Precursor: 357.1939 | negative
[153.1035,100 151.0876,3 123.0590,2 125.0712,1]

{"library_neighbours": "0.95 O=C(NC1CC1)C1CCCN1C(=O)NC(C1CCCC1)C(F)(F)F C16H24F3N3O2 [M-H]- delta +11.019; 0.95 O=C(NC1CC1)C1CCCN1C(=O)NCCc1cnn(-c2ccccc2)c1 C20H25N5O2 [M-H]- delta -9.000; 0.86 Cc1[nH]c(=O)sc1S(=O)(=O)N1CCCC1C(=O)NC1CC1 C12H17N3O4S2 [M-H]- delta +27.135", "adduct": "[M-H]-", "formula": "C19H26N4O3", "groups": "amide; urea; benzene ring; pyrrolidine", "smiles": "CN(Cc1ccccc1)C(=O)CNC(=O)N1CCCC1C(=O)NC1CC1", "instrument": "Bruker timsTOF Pro 2", "collision_energy": "40 eV", "ccs": "186.4"}
